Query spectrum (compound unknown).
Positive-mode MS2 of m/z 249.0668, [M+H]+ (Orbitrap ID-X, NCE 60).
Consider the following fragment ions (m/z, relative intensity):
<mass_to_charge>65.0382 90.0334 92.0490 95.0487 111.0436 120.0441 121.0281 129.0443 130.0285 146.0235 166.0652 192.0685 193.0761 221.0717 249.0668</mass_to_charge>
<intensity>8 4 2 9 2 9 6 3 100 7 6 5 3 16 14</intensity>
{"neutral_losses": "CO (carbon monoxide) to 221.0717", "formula": "C15H8N2O2", "np_class": "Alkaloids / Anthranilic acid alkaloids / Quinazoline alkaloids", "smiles": "O=C1c2ccccc2-n2c1nc1ccccc1c2=O", "name": "Tryptanthrin"}
